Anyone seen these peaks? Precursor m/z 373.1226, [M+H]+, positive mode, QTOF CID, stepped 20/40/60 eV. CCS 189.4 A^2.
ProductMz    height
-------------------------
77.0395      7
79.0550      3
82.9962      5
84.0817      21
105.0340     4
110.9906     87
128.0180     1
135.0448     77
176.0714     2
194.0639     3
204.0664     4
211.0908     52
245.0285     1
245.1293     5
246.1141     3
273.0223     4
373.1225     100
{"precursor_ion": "C19H21N2O4S+", "formula": "C19H20N2O4S", "groups": "amide, benzene ring, piperidine, thiophene", "smiles": "O=C(NC1CCN(C(=O)Cc2ccc3c(c2)OCO3)CC1)c1ccsc1", "name": "N-{1-[2-(1,3-dioxaindan-5-yl)acetyl]piperidin-4-yl}thiophene-3-carboxamide"}
